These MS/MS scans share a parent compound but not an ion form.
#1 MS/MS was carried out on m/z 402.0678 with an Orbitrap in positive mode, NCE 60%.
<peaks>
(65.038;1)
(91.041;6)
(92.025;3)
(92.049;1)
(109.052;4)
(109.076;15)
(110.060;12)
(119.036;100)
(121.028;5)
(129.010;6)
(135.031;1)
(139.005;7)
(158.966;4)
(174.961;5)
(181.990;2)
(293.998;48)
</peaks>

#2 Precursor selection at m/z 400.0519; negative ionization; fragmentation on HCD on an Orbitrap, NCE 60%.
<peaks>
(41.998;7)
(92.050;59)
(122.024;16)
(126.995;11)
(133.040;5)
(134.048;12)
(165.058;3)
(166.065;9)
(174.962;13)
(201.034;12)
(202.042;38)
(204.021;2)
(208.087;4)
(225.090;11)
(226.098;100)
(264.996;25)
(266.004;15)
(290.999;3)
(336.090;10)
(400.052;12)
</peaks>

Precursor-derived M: 401.0605 from 402.0678 as [M+H]+; 401.0592 from 400.0519 as [M-H]-.
{"formula": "C19H16ClN3O3S", "fragments": "from the [M+H]+ precursor, 293.998 C13H9ClNO3S+; 174.961 C6H4ClO2S+; 158.966 C6H4ClOS+; 109.076 C6H9N2+; 91.041 C6H5N+", "smiles": "O=C(NCc1ccccn1)c1ccc(NS(=O)(=O)c2cccc(Cl)c2)cc1"}
